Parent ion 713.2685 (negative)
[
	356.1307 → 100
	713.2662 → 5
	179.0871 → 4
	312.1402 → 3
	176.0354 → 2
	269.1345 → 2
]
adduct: [2M-H]-
formula: C20H20FNO4
fragments: 356.1307 C20H19FNO4-
smiles: C1COCCC1(C(=O)NCc1cccc(C(=O)O)c1)c1ccc(F)cc1
instrument: Bruker timsTOF Pro 2
collision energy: 20/40/60 eV combined
ccs: 259.3
